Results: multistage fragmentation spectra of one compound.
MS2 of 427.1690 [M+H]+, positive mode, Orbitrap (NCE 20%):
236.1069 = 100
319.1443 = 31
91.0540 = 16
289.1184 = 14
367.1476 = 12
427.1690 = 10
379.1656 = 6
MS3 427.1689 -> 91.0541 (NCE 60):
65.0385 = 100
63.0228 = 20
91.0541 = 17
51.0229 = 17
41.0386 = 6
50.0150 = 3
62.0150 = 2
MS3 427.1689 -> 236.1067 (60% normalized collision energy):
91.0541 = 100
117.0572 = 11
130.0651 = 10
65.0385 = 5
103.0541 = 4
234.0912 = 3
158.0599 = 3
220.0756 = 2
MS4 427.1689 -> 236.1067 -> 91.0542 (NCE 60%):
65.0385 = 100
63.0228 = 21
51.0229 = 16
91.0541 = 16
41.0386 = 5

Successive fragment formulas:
C23H27N2O4S+ -(C16H20N2O4S)-> C7H7+
C23H27N2O4S+ -(C7H13NO3S)-> C16H14NO+ -(C9H7NO)-> C7H7+
1. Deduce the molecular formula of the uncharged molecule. C23H26N2O4S
2. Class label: Organic acids and derivatives > Carboxylic acids and derivatives > Amino acids, peptides, and analogues
3. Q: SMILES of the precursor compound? COC(=O)C(CCSC)NC(=O)Cn1ccc2cc(OCc3ccccc3)ccc21
